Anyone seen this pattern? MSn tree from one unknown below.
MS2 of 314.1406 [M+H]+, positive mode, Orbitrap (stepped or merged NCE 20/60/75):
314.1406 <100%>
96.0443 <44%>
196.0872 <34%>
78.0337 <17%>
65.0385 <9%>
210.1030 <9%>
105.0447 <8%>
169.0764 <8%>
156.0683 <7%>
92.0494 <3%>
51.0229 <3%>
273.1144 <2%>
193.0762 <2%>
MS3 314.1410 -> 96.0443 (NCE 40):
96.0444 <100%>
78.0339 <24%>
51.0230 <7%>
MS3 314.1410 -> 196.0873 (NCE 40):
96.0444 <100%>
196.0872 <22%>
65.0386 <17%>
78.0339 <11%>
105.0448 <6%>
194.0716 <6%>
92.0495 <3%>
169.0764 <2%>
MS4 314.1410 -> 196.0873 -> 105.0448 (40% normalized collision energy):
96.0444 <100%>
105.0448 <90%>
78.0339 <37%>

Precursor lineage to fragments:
C19H16N5+ -(C7H6N2)-> C12H10N3+
1. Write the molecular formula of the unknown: C19H15N5
2. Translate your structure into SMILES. c1ccc(-c2nc3c(c(-n4ccc5cnccc54)n2)CCC3)nc1
